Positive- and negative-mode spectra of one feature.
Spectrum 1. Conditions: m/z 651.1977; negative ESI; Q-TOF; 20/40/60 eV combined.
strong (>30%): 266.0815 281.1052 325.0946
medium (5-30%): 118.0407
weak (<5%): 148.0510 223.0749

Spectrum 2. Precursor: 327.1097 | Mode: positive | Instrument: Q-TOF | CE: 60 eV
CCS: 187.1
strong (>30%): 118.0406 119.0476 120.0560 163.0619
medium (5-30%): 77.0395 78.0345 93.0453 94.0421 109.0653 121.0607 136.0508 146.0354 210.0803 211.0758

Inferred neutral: 326.1025 from 651.1977 as [2M-H]-, 326.1024 from 327.1097 as [M+H]+
- From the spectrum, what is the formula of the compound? C16H14N4O4
- Fragment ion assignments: from the [2M-H]- precursor, 325.0946 C16H13N4O4-; 281.1052 C15H13N4O2-; 118.0407 C6H4N3-
- Output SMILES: COc1ccc(C(NC(=O)c2ccc3nncn3c2)C(=O)O)cc1
